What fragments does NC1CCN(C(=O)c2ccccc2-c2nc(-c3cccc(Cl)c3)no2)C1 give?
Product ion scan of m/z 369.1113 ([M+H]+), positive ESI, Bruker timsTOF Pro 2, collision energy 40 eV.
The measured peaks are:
102.0348 4 C7H4N+
104.0263 2
111.0007 8 C6H4Cl+
130.0300 38 C8H4NO+
171.0562 3
255.0324 3 C14H8ClN2O+
283.0278 100 C15H8ClN2O2+
Collision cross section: 183.5
